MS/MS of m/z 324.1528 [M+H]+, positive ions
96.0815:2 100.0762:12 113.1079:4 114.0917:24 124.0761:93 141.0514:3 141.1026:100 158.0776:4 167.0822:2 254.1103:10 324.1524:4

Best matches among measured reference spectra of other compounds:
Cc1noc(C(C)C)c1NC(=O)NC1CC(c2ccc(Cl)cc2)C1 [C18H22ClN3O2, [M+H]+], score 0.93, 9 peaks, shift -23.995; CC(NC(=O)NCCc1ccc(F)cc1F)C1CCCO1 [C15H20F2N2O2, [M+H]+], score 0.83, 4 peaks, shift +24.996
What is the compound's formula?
C16H19F2N3O2
Which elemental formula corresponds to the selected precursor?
C16H20F2N3O2+
Peak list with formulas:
254.1103 C12H14F2N3O+; 141.1026 C7H13N2O+; 124.0761 C7H10NO+
What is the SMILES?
Cc1noc(C(C)C)c1NC(=O)NCCc1cc(F)cc(F)c1
Which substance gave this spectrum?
1-[2-(3,5-difluorophenyl)ethyl]-3-[3-methyl-5-(propan-2-yl)-1,2-oxazol-4-yl]urea
Which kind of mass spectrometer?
Bruker timsTOF Pro 2
Energy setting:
20 eV
Collision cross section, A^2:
175.4
